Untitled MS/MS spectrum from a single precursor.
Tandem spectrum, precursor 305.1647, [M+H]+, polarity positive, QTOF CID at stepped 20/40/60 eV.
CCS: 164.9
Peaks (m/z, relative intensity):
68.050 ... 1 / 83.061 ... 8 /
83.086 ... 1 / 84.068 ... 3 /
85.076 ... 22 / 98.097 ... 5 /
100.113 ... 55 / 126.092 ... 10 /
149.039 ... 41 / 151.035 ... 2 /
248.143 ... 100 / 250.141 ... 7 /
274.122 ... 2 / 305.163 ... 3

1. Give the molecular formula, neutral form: C12H24N4O3S
2. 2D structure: CNC(=O)N1CCN(S(=O)(=O)N2CCC(C)CC2)CC1
